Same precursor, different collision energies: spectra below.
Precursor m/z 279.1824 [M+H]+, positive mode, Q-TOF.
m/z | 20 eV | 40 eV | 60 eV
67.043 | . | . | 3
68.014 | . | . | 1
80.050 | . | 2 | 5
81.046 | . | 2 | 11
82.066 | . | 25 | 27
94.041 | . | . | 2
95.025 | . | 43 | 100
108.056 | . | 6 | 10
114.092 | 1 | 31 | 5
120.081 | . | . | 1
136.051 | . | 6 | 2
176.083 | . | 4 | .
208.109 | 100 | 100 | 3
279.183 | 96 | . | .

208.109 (C10H14N3O2+) is most intense at low collision energy but is overtaken by 95.025 (C4H3N2O+) at high collision energy.
{"fragments": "208.109 C10H14N3O2+; 114.092 C6H12NO+; 108.056 C5H6N3+; 95.025 C4H3N2O+; 82.066 C5H8N+", "formula": "C14H22N4O2", "smiles": "C1(CN2CCCC2)CC(OC)CN1C(=O)c1cn[nH]c1"}
